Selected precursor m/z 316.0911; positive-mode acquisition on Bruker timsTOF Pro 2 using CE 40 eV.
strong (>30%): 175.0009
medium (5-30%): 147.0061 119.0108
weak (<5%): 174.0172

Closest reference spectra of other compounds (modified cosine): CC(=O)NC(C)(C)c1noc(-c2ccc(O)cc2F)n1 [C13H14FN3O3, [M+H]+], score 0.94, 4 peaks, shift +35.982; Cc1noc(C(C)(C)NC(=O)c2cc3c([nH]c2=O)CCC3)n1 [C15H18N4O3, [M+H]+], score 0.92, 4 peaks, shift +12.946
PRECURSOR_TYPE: [M+H]+
Identify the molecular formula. C13H12F3N3O3
Formula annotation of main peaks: 175.0009 C7H2F3O2+, 147.0061 C6H2F3O+, 119.0108 C5H2F3+
What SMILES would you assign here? CCC(NC(=O)c1cc(F)c(F)c(O)c1F)c1noc(C)n1
Identified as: 2,4,5-trifluoro-3-hydroxy-N-[1-(5-methyl-1,2,4-oxadiazol-3-yl)propyl]benzamide
